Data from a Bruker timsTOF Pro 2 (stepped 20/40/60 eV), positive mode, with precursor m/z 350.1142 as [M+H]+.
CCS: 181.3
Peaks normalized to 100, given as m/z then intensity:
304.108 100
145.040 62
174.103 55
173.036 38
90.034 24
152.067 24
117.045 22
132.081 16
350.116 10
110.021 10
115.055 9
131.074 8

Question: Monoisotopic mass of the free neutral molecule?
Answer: 349.1063
Question: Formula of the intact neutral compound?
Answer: C19H15N3O4
Question: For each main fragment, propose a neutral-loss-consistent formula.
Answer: 304.108 C18H14N3O2+, 173.036 C9H5N2O2+, 145.040 C8H5N2O+, 132.081 C9H10N+, 131.074 C9H9N+, 117.045 C7H5N2+, 115.055 C9H7+
Question: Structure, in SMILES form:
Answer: O=C(NC1(C(=O)O)Cc2ccccc2C1)c1n[nH]c(=O)c2ccccc12
